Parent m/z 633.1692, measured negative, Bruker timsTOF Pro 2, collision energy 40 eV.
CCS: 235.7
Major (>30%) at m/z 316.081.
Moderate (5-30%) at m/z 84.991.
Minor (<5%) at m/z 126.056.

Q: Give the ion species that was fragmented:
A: [2M-H]-
Q: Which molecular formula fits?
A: C14H14F3NO4
Q: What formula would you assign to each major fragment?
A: 84.991 CF3O-
Q: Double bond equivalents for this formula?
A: 7
Q: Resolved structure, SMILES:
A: CN(Cc1cccc(OC(F)(F)F)c1)C(=O)C1CC1C(=O)O
Q: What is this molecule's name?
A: 2-[methyl({[3-(trifluoromethoxy)phenyl]methyl})carbamoyl]cyclopropane-1-carboxylic acid
